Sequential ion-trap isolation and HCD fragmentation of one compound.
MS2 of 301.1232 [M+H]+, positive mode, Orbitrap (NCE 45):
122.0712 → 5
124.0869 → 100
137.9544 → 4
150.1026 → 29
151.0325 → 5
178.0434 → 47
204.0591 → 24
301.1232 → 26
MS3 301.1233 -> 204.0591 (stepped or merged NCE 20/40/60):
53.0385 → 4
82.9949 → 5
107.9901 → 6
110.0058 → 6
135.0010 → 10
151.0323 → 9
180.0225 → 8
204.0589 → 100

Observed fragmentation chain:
C14H17N6S+ -(C4H7N3)-> C10H10N3S+
Formula	C14H16N6S
Smiles	Cn1ccnc1N1CCN(c2nc3cnccc3s2)CC1
